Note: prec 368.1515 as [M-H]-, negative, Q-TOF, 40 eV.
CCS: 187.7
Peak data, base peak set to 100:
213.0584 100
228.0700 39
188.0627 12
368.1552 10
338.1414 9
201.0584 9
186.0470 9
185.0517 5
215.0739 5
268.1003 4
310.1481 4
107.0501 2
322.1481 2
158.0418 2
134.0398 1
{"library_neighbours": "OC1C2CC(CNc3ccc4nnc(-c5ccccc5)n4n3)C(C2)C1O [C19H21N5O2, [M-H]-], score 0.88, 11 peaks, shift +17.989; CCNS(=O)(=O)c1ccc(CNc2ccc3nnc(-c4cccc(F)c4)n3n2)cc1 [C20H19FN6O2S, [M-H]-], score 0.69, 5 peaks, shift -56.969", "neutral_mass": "369.1601", "candidate_formulas": "C14H29ClN3O4P (+1.0 ppm), C19H20FN5O2 (-3.6 ppm), C13H26Cl2FN7 (-6.2 ppm), C16H23F4NO4 (+6.7 ppm); 66 CHNOPSFCl formulas within 10 ppm", "formula": "C19H20FN5O2", "fragments": "338.1414 C18H17FN5O-, 228.0700 C11H7FN5-, 213.0584 C11H6FN4-", "neutral_losses": "CH2O (formaldehyde) to 338.1414", "smiles": "C1(O)C2CC(CNc3ccc4nnc(-c5ccc(F)cc5)n4n3)C(C2)C1O"}
